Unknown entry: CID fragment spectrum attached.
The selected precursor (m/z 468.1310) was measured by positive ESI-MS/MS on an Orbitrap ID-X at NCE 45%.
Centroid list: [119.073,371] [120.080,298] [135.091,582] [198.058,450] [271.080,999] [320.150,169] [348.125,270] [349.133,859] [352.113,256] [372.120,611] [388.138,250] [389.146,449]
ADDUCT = [M+H]+
FORMULA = C20H20F3N5O3S
SMILES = CN(c1cccc(CNc2nc(Nc3ccc(O)cc3)ncc2C(F)(F)F)c1)S(C)(=O)=O
